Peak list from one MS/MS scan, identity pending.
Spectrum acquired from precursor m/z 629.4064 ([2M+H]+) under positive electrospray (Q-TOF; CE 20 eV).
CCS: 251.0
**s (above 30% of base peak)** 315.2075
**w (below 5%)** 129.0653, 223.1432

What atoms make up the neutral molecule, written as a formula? C19H26N2O2. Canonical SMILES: Cc1ccccc1C1(CNC(=O)C2CCC(=O)N2)CCCCC1.
